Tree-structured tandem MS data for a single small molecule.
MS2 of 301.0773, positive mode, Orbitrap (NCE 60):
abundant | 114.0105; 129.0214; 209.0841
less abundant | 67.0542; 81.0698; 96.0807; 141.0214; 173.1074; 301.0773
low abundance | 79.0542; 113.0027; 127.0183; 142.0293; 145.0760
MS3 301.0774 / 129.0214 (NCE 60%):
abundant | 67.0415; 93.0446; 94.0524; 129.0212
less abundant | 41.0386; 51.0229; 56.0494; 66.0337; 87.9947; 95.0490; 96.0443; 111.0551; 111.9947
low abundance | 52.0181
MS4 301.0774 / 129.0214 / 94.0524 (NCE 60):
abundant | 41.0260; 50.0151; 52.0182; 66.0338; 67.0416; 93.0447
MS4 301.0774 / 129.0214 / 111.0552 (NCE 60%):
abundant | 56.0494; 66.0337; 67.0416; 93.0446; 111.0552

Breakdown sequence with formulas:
C13H18ClN2O2S+, minus C8H12O2S gives C5H6ClN2+, minus Cl gives C5H6N2+
ADDUCT: [M+H]+
FORMULA: C13H17ClN2O2S
SMILES: O=S1(=O)CCC2(CCCN(c3ccncc3Cl)C2)C1
